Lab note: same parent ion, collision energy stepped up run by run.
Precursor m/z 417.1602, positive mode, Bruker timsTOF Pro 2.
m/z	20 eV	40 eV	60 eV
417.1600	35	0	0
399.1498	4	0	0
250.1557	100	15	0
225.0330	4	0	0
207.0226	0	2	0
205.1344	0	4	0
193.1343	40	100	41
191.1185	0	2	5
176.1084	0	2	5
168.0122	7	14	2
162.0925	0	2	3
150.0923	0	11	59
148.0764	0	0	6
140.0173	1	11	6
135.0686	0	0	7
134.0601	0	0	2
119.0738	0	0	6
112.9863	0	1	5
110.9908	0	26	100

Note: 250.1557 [C13H20N3O2+] is the top peak at low CE, replaced by 110.9908 [C5H3OS+] once the energy is high.
{"adduct": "[M+H]+", "fragments": "250.1557 C13H20N3O2+; 193.1343 C11H17N2O+; 168.0122 C7H6NO2S+; 150.0923 C9H12NO+; 140.0173 C6H6NOS+; 110.9908 C5H3OS+", "formula": "C20H24N4O4S", "smiles": "COc1cccc(N2CCN(C(=O)CNC(=O)CNC(=O)c3cccs3)CC2)c1", "name": "N-{2-[4-(3-methoxyphenyl)piperazin-1-yl]-2-oxoethyl}-2-[(thiophen-2-yl)formamido]acetamide"}
